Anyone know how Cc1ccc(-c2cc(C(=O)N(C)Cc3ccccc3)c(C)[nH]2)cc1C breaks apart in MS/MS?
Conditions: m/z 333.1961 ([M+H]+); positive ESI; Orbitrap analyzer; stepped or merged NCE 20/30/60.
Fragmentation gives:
m/z;rel_int;assignment
333.196;27;C22H25N2O+
276.175;12;
212.107;24;C14H14NO+
185.120;17;C13H15N+
184.112;8;C13H14N+
157.101;5;
91.054;100;C7H7+
